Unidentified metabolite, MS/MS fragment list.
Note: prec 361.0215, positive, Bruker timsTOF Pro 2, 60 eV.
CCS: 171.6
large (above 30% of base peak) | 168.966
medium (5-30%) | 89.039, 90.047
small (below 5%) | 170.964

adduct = [M+H]+
formula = C13H17BrN2O3S
groups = amide; primary amine; benzene ring; pyrrolidine; aryl bromide
smiles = NC1CCN(C(=O)CS(=O)(=O)Cc2ccc(Br)cc2)C1
